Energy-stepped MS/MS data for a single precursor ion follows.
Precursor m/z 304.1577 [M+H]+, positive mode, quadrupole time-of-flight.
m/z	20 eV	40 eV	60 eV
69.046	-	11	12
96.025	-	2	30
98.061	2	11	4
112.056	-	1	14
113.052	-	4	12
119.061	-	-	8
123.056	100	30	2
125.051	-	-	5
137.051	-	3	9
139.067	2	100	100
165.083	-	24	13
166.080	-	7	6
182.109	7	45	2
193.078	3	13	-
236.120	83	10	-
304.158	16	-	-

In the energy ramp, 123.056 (C6H7N2O+) starts as the base peak and 139.067 (C7H8FN2+) ends as it.
- Molecular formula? C15H18FN5O
- SMILES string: O=C(CCn1cccn1)N1CCN(c2ncccc2F)CC1
